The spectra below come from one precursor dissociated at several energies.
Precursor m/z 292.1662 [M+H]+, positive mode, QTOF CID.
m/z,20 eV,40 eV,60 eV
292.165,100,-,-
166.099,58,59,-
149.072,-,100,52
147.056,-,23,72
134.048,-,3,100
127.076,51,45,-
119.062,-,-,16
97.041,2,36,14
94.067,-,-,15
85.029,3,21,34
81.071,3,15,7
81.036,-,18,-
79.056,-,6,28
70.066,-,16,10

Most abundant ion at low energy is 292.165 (C15H22N3O3+); at high energy it is 134.048 (C7H6N2O+).
Q: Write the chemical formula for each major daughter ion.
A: 166.099 C8H12N3O+; 149.072 C8H9N2O+; 147.056 C8H7N2O+; 134.048 C7H6N2O+; 127.076 C7H11O2+; 119.062 C7H7N2+; 97.041 C4H5N2O+; 94.067 C6H8N+
Q: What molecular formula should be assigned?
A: C15H21N3O3
Q: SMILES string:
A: O=C(CCC1CCCO1)N1CCCC1c1ccc(O)nn1
